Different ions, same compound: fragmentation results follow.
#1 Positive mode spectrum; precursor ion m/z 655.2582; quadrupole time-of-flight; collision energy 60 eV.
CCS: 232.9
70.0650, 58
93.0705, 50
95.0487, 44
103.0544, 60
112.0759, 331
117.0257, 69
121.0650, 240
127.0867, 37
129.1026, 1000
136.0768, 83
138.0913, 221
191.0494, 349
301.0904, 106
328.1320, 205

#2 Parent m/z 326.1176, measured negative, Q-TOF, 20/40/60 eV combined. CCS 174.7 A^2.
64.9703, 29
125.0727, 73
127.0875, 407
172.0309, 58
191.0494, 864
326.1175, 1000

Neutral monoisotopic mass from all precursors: 327.1255 from 655.2582 as [2M+H]+, 327.1249 from 326.1176 as [M-H]-.
1. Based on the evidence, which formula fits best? C14H21N3O4S
2. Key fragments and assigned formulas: from the [2M+H]+ precursor, 328.1320 C14H22N3O4S+, 138.0913 C8H12NO+, 129.1026 C6H13N2O+, 121.0650 C8H9O+, 112.0759 C6H10NO+
3. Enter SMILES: C1(=O)CCC(NS(=O)(=O)N2CCCC2c2ccco2)CN1C
4. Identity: 2-(furan-2-yl)-N-(1-methyl-6-oxopiperidin-3-yl)pyrrolidine-1-sulfonamide
